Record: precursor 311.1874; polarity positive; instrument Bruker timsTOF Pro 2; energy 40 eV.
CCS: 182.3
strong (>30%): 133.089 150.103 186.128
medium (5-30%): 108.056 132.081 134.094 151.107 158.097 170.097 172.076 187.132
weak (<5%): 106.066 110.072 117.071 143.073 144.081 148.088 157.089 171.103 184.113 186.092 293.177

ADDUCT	[M+H]+
NEUTRAL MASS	310.1794
PRECURSOR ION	C18H23N4O+
FRAGMENTS	186.128 C13H16N+; 172.076 C11H10NO+; 170.097 C12H12N+; 158.097 C11H12N+; 150.103 C8H12N3+; 133.089 C9H11N+; 132.081 C9H10N+; 108.056 C5H6N3+
FORMULA	C18H22N4O
RDBE	10
GROUPS	lactam; aniline nitrogen; benzene ring; pyrazole
SMILES	Cn1cc(N2CCCC(Nc3ccc4c(c3)CCC4)C2=O)cn1
